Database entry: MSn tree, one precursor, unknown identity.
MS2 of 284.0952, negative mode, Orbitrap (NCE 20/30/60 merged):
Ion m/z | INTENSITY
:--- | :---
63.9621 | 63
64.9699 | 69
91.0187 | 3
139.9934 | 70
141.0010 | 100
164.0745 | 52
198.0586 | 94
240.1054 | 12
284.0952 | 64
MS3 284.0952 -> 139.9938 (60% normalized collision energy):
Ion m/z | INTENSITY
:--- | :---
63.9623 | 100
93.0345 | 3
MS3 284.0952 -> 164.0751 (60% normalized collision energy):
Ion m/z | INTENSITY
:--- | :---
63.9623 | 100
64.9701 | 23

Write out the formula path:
C13H18NO4S- -(C7H14NO2)-> C6H4O2S-
C13H18NO4S- -(C7H4O2)-> C6H14NO2S-
What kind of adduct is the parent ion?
[M-H]-
Molecular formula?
C13H19NO4S
What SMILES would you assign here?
c1cc(C(=O)O)ccc1S(=O)(=O)N(CCC)CCC
So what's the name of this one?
probenecid
